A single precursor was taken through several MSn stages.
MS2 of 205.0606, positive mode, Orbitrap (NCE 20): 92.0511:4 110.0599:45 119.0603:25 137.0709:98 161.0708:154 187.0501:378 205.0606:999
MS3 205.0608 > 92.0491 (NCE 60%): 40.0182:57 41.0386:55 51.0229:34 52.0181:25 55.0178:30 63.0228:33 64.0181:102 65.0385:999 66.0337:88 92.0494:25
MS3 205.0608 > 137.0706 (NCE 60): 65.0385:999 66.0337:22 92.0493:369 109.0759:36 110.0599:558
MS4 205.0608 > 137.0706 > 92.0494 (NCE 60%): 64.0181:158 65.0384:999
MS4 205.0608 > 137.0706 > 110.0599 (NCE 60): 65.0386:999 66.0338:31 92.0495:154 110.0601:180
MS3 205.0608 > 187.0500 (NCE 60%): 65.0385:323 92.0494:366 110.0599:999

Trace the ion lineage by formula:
C10H9N2O3+ -(H2O)-> C10H7N2O2+
Anyone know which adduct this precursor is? [M+H]+. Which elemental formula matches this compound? C10H8N2O3. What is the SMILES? Cc1cccn2c(=O)c(C(=O)O)cnc12. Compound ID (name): 9-METHYL-4-OXO-4H-PYRIDO[1,2-A]PYRIMIDINE-3-CARBOXYLIC ACID.
